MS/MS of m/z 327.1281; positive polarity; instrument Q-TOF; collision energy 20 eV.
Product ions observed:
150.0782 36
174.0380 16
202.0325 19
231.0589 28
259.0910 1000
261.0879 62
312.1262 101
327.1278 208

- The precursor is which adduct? [M+H]+
- Exact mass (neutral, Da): 326.1201
- Elemental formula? C17H18N4OS
- What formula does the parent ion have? C17H19N4OS+
- Which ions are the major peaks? 259.0910 C14H15N2OS+; 150.0782 C8H10N2O+
- Rings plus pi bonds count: 11
- Which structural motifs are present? amide; benzene ring; imidazole; thiazole
- Annotation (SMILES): O=C(Cc1csc(-c2ccccc2)n1)NCCCn1ccnc1
